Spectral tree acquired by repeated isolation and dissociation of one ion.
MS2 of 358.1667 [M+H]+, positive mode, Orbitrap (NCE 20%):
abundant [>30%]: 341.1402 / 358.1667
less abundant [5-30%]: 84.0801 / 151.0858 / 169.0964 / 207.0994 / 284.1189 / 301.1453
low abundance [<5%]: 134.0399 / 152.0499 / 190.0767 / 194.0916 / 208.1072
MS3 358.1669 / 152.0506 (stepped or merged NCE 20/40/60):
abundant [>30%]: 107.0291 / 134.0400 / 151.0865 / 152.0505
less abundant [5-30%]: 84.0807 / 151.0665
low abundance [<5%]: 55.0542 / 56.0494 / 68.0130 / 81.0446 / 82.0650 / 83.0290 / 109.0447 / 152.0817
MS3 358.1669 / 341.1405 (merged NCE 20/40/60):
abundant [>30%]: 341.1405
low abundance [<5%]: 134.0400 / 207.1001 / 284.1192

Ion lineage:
C18H21FN5O2+, minus H3N gives C18H18FN4O2+
{"formula": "C18H20FN5O2", "name": "Trelagliptin", "smiles": "Cn1c(=O)cc(N2CCCC(N)C2)n(Cc2cc(F)ccc2C#N)c1=O"}
